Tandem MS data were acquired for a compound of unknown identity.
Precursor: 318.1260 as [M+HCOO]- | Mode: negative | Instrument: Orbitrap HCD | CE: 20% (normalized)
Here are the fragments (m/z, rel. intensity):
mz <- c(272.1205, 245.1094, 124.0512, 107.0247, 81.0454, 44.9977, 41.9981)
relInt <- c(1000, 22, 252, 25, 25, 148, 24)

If [M+HCOO]- is correct, the neutral compound is 318.1260 - 44.9982 = 273.1278 Da.
7 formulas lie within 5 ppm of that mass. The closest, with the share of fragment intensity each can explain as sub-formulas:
C15H16FN3O +0.2 ppm, 100%
C7H18ClF2N7 -0.8 ppm, 80%
C17H20ClN -2.3 ppm, 80%
C12H17F2N3O2 -4.0 ppm, 100%
C18H15N3 +4.4 ppm, 100%
Same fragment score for C15H16FN3O and C18H15N3; reported formula C15H16FN3O (error +0.2 ppm, RDBE 9).
Sub-formulas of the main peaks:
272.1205 C15H15FN3O-, loss of formic acid from the adduct (CH2O2)
124.0512 C5H6N3O-, loss of C11H11FO2
Explained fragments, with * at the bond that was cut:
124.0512 *NC(=O)Cc1ccn[nH]1
Solution: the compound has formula C15H16FN3O and SMILES CC1(c2ccc(F)cc2)CC1NC(=O)Cc1ccn[nH]1.
Without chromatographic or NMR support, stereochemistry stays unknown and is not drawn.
